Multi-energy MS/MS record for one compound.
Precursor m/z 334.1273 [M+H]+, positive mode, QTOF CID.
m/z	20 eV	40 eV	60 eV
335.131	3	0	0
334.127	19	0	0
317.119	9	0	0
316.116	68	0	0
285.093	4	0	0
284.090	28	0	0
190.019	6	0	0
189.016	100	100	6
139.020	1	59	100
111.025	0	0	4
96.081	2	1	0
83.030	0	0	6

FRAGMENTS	316.116 C15H17F3NO3+, 284.090 C14H13F3NO2+, 189.016 C8H4F3O2+
FORMULA	C15H18F3NO4
SMILES	COCC1(O)CCN(C(=O)c2ccc(OC(F)F)cc2F)CC1
